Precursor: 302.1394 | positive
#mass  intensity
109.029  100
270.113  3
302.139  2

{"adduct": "[M+H]+", "neutral_mass": "301.1314", "formula": "C17H19NO4", "rdbe": "9", "smiles": "COC(=O)CCN(C(=O)c1ccoc1C)c1ccccc1C", "instrument": "Bruker timsTOF Pro 2", "collision_energy": "20/40/60 eV combined", "ccs": "164.1"}
